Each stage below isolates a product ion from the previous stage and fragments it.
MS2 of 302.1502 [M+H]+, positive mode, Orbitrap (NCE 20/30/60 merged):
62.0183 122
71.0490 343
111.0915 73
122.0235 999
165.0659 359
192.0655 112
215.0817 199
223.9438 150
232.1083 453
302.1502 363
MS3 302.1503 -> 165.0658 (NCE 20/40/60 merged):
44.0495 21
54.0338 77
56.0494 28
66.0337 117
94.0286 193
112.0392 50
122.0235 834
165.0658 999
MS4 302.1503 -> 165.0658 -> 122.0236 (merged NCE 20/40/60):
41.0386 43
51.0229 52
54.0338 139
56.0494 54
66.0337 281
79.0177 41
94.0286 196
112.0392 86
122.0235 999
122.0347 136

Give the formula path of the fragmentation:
C16H20N3O3+ -(C8H11NO)-> C8H9N2O2+ -(C2H5N)-> C6H4NO2+
FORMULA: C16H19N3O3
SMILES: O=C(NCCn1cccc1)c1ccc(OC2CCOC2)nc1
